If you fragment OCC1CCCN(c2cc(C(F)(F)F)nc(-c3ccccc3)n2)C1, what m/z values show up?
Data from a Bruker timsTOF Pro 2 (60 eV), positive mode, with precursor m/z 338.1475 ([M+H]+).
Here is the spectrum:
90.999 16
96.006 21
104.050 29
138.017 100
149.033 17 C5H4F3N2+
223.048 40 C11H6F3N2+
252.075 20 C12H9F3N3+
266.091 13 C13H11F3N3+
CCS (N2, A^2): 176.2
